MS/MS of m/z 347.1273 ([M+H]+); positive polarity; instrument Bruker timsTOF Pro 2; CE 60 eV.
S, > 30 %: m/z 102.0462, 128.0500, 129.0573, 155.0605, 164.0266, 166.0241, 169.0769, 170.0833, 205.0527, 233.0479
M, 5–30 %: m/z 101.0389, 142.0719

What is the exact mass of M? 346.1197. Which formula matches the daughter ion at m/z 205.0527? C11H10ClN2+. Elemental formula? C17H19ClN4O2. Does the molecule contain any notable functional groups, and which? amide; lactam; benzene ring; pyrazole; aryl chloride. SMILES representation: Cc1nn(-c2ccc(C(=O)NC3(C)CCNC3=O)cc2)c(C)c1Cl. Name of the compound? 4-(4-chloro-3,5-dimethyl-1H-pyrazol-1-yl)-N-(3-methyl-2-oxopyrrolidin-3-yl)benzamide.
